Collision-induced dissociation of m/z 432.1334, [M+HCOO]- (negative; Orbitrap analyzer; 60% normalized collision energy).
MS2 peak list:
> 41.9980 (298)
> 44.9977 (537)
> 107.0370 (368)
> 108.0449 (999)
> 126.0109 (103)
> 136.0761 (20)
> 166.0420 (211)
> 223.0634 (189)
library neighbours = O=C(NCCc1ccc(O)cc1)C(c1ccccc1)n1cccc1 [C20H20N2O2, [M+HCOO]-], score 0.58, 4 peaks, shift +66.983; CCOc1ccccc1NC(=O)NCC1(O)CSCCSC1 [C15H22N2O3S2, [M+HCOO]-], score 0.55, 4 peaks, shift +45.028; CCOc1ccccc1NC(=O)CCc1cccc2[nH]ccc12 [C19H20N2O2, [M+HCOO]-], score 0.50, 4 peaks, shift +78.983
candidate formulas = C20H22ClN3O3 (+0.6 ppm), C12H22N9O2PS (-0.7 ppm), C12H26ClN5O5S (+2.3 ppm), C10H22F5N5O3S (-3.0 ppm); 52 CHNOPSFCl formulas within 5 ppm
formula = C20H22ClN3O3
smiles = CCOc1ccccc1NC(=O)NCC1CC(=O)N(c2ccc(Cl)cc2)C1
